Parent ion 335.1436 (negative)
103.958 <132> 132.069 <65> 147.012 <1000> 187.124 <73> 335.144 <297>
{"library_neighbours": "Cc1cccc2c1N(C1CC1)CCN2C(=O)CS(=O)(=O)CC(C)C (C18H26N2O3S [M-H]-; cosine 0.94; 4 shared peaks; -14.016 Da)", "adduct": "[M-H]-", "neutral_mass": "336.1508", "formula": "C17H24N2O3S", "fragments": "187.124 C12H15N2-, 147.012 C5H7O3S-, 103.958 C2O3S-", "smiles": "O=S(=O)(CCC)CC(=O)N1CCN(CC2CC2)c2ccccc21", "instrument": "Bruker timsTOF Pro 2", "collision_energy": "stepped 20/40/60 eV", "ccs": "184.1"}
